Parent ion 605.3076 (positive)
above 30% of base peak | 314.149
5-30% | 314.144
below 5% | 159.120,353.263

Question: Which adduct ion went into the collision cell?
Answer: [2M+Na]+
Question: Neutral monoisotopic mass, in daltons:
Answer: 291.1583
Question: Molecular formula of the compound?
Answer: C15H21N3O3
Question: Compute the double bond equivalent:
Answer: 7
Question: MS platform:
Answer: Bruker timsTOF Pro 2
Question: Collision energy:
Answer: 40 eV
Question: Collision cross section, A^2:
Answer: 256.2
